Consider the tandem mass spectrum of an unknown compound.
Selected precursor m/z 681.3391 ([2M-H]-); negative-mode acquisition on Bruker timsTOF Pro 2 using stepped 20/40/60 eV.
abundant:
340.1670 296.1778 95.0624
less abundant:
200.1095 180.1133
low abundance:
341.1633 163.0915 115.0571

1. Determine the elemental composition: C19H23N3O3
2. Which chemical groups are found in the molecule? carboxylic acid, amide, benzene ring, pyrazole
3. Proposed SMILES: Cc1cc(C)n(C(C)CC(=O)NC2CC(C(=O)O)c3ccccc32)n1
